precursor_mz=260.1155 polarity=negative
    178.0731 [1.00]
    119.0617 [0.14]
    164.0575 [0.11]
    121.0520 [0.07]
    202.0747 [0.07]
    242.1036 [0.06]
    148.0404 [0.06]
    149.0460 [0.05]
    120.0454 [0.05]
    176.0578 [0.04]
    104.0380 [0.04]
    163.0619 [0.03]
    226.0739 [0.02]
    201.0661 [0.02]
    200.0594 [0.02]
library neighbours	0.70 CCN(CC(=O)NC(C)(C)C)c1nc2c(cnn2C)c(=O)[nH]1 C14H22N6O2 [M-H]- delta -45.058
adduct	[M-H]-
formula	C12H15N5O2
fragments	178.0731 C7H8N5O-; 164.0575 C6H6N5O-; 121.0520 C5H5N4-
rdbe	8
name	6-{7-hydroxy-5-azaspiro[2.4]heptan-5-yl}-1-methyl-1H,4H,5H-pyrazolo[3,4-d]pyrimidin-4-one
smiles	C1(O)CN(c2nc3c(cnn3C)c(=O)[nH]2)CC12CC2
instrument	Bruker timsTOF Pro 2
collision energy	40 eV
ccs	164.1
